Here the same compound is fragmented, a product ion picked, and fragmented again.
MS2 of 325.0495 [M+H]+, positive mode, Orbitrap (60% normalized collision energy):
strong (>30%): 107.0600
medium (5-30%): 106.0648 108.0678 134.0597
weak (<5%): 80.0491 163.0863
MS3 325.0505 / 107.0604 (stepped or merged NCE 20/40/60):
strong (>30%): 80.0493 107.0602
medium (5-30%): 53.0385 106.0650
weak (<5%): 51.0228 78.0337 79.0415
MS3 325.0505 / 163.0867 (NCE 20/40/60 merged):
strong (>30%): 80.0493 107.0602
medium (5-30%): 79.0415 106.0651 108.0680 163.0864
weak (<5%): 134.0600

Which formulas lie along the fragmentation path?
C15H15Cl2N2O2+, minus C9H8Cl2O2 gives C6H7N2+
C15H15Cl2N2O2+, minus C6H4Cl2O gives C9H11N2O+
FORMULA: C15H14Cl2N2O2
SMILES: C(NC(=O)C(C)Oc1ccc(Cl)cc1Cl)c1ccncc1
